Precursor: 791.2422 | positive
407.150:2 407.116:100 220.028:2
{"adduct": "[2M+Na]+", "formula": "C19H20N4O3S", "instrument": "Bruker timsTOF Pro 2", "collision_energy": "20/40/60 eV combined", "ccs": "281.2"}
